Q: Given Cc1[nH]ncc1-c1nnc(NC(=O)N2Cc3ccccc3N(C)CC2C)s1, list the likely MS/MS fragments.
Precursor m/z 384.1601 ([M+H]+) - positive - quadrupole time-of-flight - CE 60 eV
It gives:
69.009;16 C2HN2O+, 106.041;18, 107.048;25
108.056;100 C5H6N3+, 120.081;17 C8H10N+, 121.089;20 C8H11N+
134.097;83 C9H12N+, 144.081;16 C10H10N+, 145.088;32 C10H11N+
148.113;31 C10H14N+, 160.113;23 C11H14N+, 208.029;31 C7H6N5OS+
CCS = 193.6
